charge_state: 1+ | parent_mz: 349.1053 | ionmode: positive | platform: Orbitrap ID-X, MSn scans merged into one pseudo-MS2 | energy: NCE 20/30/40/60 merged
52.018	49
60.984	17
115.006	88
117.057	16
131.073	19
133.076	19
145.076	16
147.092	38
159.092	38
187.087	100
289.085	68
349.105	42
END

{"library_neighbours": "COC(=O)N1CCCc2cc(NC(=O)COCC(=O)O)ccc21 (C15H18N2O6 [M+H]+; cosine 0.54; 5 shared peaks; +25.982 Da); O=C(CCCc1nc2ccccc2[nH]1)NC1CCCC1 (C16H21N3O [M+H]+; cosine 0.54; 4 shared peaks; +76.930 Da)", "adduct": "[M+H]+", "formula": "C16H17ClN4O3", "smiles": "COCC(=O)N1CCc2cc(NC(=O)Cn3cc(Cl)cn3)ccc21"}
